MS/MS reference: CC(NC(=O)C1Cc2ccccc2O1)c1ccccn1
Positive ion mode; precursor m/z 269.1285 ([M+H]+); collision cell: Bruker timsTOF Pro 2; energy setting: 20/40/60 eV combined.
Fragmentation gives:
77.039 0.027
78.034 0.223
91.055 0.319
106.065 1.000
119.049 0.110
123.092 0.029
251.118 0.038
269.129 0.405
